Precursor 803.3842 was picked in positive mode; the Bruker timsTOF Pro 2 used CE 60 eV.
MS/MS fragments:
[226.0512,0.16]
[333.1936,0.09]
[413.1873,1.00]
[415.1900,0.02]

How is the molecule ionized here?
[2M+Na]+
What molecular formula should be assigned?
C21H30N2O3S
Elucidated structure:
C1(S(C)(=O)=O)CCC(NC(=O)N2CC=C(c3cc(C)cc(C)c3)CC2)CC1
